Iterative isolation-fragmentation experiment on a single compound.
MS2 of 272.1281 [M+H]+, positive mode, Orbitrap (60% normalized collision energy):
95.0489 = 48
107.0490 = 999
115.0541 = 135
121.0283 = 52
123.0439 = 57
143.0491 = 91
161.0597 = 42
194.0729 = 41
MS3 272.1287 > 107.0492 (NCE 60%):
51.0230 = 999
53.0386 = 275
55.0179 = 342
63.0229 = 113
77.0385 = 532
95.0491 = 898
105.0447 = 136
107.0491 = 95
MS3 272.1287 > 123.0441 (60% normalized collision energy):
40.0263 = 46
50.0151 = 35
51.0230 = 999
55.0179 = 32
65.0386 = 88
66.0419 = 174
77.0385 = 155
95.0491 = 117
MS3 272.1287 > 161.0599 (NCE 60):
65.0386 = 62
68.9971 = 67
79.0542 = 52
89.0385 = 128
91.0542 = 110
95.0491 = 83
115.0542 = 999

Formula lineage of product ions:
C16H18NO3+ -(C9H11NO2)-> C7H7O+
C16H18NO3+ -(C9H11NO)-> C7H7O2+
C16H18NO3+ -(C6H9NO)-> C10H9O2+
{"formula": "C16H17NO3", "class": "Benzylisoquinolines", "smiles": "Oc1ccc(CC2NCCc3cc(O)c(O)cc32)cc1", "name": "Norcoclaurine", "reported_from": "Gnetum parvifolium, Nelumbo nucifera, Gnetum montanum and others"}
